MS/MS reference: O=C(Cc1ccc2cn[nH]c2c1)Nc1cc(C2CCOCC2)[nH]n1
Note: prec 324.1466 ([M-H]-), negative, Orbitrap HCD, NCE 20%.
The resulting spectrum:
324.1462  1.000 C17H18N5O2-
192.0773  0.506 C9H10N3O2-
157.0400  0.080 C9H5N2O-
131.0610  0.029 C8H7N2-
